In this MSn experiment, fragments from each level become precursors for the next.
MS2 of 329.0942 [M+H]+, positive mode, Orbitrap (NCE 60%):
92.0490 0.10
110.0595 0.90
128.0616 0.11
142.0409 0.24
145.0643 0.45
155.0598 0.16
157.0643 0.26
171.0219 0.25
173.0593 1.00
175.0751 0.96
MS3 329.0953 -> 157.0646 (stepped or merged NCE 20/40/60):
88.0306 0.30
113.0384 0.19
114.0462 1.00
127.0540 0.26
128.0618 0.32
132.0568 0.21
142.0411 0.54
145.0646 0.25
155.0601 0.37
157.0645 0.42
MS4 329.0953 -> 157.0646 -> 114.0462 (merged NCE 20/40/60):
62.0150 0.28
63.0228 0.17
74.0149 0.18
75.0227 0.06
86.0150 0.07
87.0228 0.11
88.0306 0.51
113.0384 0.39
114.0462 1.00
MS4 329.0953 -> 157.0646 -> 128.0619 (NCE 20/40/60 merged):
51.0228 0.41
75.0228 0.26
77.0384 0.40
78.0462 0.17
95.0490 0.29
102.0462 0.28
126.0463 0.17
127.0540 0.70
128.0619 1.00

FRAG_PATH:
C17H17N2O3S+ -(C6H8N2O2S)-> C11H9O+ -(C2H3O)-> C9H6+
C17H17N2O3S+ -(C6H8N2O2S)-> C11H9O+ -(CHO)-> C10H8+
What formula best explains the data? C17H16N2O3S. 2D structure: COc1ccc(S(=O)(=O)NCc2ccccn2)c2ccccc12. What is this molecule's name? 4-methoxy-N-[(pyridin-2-yl)methyl]naphthalene-1-sulfonamide.
